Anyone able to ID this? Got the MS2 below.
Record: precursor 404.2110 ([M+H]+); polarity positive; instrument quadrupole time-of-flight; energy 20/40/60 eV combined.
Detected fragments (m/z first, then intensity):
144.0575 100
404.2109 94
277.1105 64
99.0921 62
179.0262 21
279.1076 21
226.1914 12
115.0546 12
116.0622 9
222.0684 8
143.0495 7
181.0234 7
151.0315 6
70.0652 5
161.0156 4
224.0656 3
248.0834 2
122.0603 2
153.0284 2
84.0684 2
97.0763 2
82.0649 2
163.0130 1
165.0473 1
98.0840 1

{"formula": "C22H30ClN3O2", "smiles": "O=C(CN1CCN(C(=O)C2CC2c2cccc(Cl)c2)CC1)N1CCCCCC1"}
